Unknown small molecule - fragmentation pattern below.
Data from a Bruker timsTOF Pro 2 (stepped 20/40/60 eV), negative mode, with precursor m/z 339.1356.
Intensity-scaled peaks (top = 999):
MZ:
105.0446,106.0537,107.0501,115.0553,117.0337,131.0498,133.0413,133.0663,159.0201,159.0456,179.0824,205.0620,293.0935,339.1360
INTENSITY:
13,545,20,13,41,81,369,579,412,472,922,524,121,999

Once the [M-H]- adduct is accounted for, M = 339.1356 + 1.0073 = 340.1429 Da.
Within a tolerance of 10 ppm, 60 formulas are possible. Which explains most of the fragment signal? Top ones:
C12H20N8O2S -0.3 ppm, 100%
C19H20N2O4 +1.7 ppm, 100%
C16H21FN2O5 -1.7 ppm, 100%
C14H21ClN6O2 +4.2 ppm, 100%
Parsimony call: C19H20N2O4 (+1.7 ppm, RDBE 11) beats C12H20N8O2S, which covers the fragments equally but needs more heteroatom kinds.
Sub-formulas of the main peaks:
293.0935 C17H13N2O3-, loss of ethanol (C2H6O)
205.0620 C10H9N2O3-, loss of C9H10O
179.0824 C9H11N2O2-, loss of C10H8O2
159.0456 C10H7O2-, loss of C9H12N2O2
159.0201 C8H3N2O2-, loss of C11H16O2
133.0663 C9H9O-, loss of C10H10N2O3
133.0413 C7H5N2O-, loss of C12H14O3
131.0498 C9H7O-, loss of C10H12N2O3
106.0537 C6H6N2-, loss of C13H13O4
Explained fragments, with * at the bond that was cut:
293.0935 *C(=O)Nc1ccc(NC(=O)C2CCOc3ccccc32)cc1
205.0620 *C(=O)Nc1ccc(NC(=O)OCC)cc1
179.0824 *Nc1ccc(NC(=O)OCC)cc1
159.0456 *C(=O)C1CCOc2ccccc21
The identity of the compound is CCOC(=O)Nc1ccc(NC(=O)C2CCOc3ccccc32)cc1, formula C19H20N2O4.
